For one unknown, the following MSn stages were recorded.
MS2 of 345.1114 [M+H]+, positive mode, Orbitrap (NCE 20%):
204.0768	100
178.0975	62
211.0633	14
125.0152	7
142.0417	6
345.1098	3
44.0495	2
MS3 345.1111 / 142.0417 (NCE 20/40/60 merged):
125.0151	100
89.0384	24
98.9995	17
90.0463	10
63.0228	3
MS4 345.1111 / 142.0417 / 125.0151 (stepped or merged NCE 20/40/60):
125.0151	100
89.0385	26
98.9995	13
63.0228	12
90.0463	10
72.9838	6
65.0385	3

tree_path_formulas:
C17H18ClN4O2+, minus C10H9N3O2 gives C7H9ClN+, minus H3N gives C7H6Cl+
1. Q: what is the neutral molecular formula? C17H17ClN4O2
2. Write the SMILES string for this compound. O=C(NCCn1cc(-c2ccoc2)cn1)NCc1ccc(Cl)cc1
